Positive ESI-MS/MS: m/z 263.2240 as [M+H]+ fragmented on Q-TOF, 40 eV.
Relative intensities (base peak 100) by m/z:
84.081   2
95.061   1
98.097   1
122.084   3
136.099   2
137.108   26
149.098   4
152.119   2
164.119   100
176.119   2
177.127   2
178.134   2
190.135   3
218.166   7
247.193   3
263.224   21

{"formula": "C15H26N4", "precursor_ion": "C15H27N4+", "groups": "secondary amine, piperidine, pyrimidine", "smiles": "CCNC1CCN(c2cc(C)nc(C(C)C)n2)CC1"}
